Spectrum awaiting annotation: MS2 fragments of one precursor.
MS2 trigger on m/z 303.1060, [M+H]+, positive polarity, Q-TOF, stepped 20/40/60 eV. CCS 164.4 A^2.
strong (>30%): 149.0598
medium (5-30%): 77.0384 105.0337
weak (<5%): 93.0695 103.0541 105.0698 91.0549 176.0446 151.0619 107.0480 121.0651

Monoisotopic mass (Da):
302.0977
Can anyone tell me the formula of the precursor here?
C17H19O3S+
Exercise: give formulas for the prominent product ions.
149.0598 C9H9O2+; 105.0337 C7H5O+; 77.0384 C6H5+
Fragment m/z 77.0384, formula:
C6H5+
Which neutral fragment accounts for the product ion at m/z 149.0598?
C8H10OS
Which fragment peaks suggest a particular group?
91.0549 = benzyl/tropylium; 77.0384 = phenyl
Identify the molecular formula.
C17H18O3S
Ring/double-bond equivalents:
9
Key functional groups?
benzene ring
Best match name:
5-{[(2-methylphenyl)methanesulfinyl]methyl}-2,3-dihydro-1,4-benzodioxine
Resolved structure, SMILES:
Cc1ccccc1CS(=O)Cc1cccc2c1OCCO2
